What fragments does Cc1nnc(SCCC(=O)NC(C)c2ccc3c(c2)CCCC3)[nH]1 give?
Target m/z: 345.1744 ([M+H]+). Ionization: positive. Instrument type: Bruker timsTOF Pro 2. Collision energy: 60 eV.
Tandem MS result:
strong (>30%): 117.071 [C9H9+] 159.118 [C12H15+]
medium (5-30%): 91.055 [C7H7+] 115.055 [C9H7+] 116.028 [C3H6N3S+] 129.071 [C10H9+] 130.078 [C10H10+] 131.086 [C10H11+]
